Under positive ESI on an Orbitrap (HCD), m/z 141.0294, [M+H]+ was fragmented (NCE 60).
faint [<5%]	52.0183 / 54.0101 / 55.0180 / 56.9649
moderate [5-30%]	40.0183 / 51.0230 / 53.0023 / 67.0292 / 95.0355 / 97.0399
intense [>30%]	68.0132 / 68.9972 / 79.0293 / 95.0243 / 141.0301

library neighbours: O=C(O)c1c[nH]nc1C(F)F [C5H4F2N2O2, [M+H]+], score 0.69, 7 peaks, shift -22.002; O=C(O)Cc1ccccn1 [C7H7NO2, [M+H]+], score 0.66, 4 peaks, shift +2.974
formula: C5H4N2O3
fragments: 97.0399 C4H5N2O+; 95.0243 C4H3N2O+; 79.0293 C4H3N2+; 67.0292 C3H3N2+
groups: carboxylic acid
name: 5-hydroxypyridazine-4-carboxylic acid
smiles: O=C(O)c1c[nH]ncc1=O
